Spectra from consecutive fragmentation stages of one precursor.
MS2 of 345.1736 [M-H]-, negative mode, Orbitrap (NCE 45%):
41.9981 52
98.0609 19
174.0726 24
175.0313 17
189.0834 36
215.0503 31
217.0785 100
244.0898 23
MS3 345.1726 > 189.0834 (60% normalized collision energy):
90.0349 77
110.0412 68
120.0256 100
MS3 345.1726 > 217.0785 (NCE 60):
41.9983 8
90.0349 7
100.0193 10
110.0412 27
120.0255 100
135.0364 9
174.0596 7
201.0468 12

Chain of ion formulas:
C18H22FN4O2- -(C7H12N2O2)-> C11H10FN2-
C18H22FN4O2- -(C6H12N2O)-> C12H10FN2O-
FORMULA	C18H23FN4O2
SMILES	CCCc1c(NC(=O)N2CCC(O)CC2)cnn1-c1cccc(F)c1
